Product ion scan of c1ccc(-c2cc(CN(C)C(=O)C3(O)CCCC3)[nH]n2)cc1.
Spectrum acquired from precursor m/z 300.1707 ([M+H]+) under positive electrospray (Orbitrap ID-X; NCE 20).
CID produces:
**s (above 30% of base peak)** 157.076 [C10H9N2+] 188.118 [C11H14N3+]
**m (5-30%)** 126.091 [C7H12NO+] 144.102 [C7H14NO2+] 175.087 282.161 [C17H20N3O+]
**w (below 5%)** 300.172 [C17H22N3O2+]
